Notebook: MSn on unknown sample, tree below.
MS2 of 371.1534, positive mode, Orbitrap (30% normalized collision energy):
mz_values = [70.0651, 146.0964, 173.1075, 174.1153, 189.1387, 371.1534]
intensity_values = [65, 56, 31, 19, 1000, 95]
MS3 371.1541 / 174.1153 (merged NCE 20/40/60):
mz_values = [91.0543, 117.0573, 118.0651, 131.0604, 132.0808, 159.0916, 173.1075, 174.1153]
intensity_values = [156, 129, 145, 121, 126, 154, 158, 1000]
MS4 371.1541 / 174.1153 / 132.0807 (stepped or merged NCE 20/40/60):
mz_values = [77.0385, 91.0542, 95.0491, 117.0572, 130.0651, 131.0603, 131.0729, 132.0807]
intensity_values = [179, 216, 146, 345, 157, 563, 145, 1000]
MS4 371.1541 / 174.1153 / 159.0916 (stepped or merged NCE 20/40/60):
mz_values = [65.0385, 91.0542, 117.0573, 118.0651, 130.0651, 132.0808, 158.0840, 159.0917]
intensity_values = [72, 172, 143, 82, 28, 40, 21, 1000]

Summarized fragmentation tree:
C19H23N4O2S+, minus C8H9N2O2S gives C11H14N2+, minus C2H4N gives C9H10N+
C19H23N4O2S+, minus C8H9N2O2S gives C11H14N2+, minus CH3 gives C10H11N2+
1. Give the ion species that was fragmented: [M+H]+
2. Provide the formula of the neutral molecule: C19H22N4O2S
3. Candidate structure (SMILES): Cc1ccccc1N1CCN(CC2=NS(=O)(=O)c3ccccc3N2)CC1
